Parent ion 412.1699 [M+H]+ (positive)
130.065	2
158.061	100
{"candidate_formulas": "C22H25N3O3S (+2.3 ppm), C19H29ClF3NOS (+3.8 ppm), C13H28F3N3O6S (-6.0 ppm), C18H27ClN5O2P (+8.6 ppm); 128 CHNOPSFCl formulas within 10 ppm", "formula": "C22H25N3O3S", "precursor_ion": "C22H26N3O3S+", "fragments": "158.061 C10H8NO+", "diagnostic_ions": "130.065 = indolylmethyl (quinolinium)", "smiles": "Cc1ccc(S(=O)(=O)N2CCCN(C(=O)c3cn(C)c4ccccc34)CC2)cc1", "name": "1-methyl-3-[4-(4-methylbenzenesulfonyl)-1,4-diazepane-1-carbonyl]-1H-indole", "instrument": "Bruker timsTOF Pro 2", "collision_energy": "40 eV", "ccs": "197.0"}
